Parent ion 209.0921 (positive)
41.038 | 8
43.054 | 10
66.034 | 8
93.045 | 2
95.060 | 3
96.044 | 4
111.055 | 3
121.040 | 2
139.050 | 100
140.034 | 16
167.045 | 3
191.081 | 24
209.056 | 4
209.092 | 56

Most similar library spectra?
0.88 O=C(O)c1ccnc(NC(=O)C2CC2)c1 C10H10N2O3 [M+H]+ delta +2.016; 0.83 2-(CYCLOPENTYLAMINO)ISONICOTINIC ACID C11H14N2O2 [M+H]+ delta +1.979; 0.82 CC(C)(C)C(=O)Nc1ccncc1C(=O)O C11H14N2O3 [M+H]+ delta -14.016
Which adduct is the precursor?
[M+H]+
Molecular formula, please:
C10H12N2O3
Assign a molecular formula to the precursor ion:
C10H13N2O3+
Fragment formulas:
191.081 C10H11N2O2+; 139.050 C6H7N2O2+; 43.054 C3H7+
Detected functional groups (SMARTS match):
carboxylic acid; amide; pyridine
Assigned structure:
CC(C)C(=O)Nc1cc(C(=O)O)ccn1
Proposed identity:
2-isobutyramidoisonicotinic acid
Instrument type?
Orbitrap ID-X
CE:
merged NCE 20/30/60
